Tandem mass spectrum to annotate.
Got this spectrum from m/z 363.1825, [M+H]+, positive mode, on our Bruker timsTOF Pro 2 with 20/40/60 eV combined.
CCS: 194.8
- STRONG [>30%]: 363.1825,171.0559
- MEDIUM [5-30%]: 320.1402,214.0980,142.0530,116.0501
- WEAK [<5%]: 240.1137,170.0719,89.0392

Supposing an [M+H]+ ion, M works out to 363.1825 - 1.0073 = 362.1752 Da.
Against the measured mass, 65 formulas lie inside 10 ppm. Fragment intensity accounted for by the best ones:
C18H23FN4O3 -0.5 ppm, 96%
C12H24FN8O2P +2.3 ppm, 94%
C21H22N4O2 +2.6 ppm, 100%
Final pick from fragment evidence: C21H22N4O2, at +2.6 ppm, RDBE 13.
What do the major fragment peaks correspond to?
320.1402 C19H18N3O2+, loss of C2H5N
240.1137 C14H14N3O+, loss of C7H9NO
214.0980 C12H12N3O+, loss of C9H11NO
171.0559 C10H7N2O+, loss of C11H16N2O
142.0530 C9H6N2+, loss of C12H17N2O2
116.0501 C8H6N+, loss of C13H17N3O2
89.0392 C7H5+, loss of C14H18N4O2
The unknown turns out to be 1-(3-methoxyphenyl)-4-(1-phenyl-1H-pyrazole-3-carbonyl)piperazine; its formula is C21H22N4O2 and its SMILES is COc1cccc(N2CCN(C(=O)c3ccn(-c4ccccc4)n3)CC2)c1.
